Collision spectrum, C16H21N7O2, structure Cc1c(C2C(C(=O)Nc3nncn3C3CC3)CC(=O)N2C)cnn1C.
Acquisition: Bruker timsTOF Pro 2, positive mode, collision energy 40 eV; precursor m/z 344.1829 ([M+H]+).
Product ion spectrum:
abundant, 30-100%: 125.0824; 135.0914; 151.0617; 161.0708; 192.1127; 194.1297. less abundant, 5-30%: 133.0764; 138.1034; 149.0729; 163.0865; 220.1098. low abundance, 0-5%: 136.1001.
